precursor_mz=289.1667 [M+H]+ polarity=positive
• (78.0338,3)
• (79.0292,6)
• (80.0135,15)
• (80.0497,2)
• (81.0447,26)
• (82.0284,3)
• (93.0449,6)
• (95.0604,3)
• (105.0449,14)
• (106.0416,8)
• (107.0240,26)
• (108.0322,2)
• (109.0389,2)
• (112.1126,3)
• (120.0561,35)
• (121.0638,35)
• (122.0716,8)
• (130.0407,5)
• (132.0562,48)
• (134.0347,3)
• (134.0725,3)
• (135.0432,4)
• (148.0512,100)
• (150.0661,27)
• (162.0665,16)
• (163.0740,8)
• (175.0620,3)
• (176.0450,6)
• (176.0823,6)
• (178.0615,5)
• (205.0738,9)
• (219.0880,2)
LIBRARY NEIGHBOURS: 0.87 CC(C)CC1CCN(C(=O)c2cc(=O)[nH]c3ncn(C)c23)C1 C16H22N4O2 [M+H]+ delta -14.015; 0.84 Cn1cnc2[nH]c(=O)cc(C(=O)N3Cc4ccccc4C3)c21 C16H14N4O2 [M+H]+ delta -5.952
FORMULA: C15H20N4O2
SMILES: Cn1cnc2[nH]c(=O)cc(C(=O)N3CCCCCCC3)c21
INSTRUMENT: Bruker timsTOF Pro 2
COLLISION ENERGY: 60 eV
CCS: 168.5
